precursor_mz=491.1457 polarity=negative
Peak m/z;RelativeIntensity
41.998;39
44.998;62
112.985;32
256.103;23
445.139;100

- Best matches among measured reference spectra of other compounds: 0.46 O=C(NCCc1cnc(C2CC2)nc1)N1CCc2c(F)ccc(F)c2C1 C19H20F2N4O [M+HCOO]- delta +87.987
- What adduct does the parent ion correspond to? [M+HCOO]-
- Which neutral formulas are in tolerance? C11H25F3N4O11 (+0.7 ppm), C20H23ClN6O4 (+1.3 ppm), C19H27ClF4O5 (-1.8 ppm), C10H21ClF6N10O (-3.9 ppm), C24H27ClO6 (-4.7 ppm); 133 CHNOPSFCl formulas within 5 ppm
- Elemental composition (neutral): C20H23ClN6O4
- Elemental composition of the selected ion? C21H24ClN6O6-
- Give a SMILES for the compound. Cn1c(=O)n(Cc2ccc(Cl)cc2)c(=O)c2c1nc(CN1CCOCC1)n2CC(N)=O
- Instrument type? Orbitrap ID-X
- Energy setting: 20% (normalized)
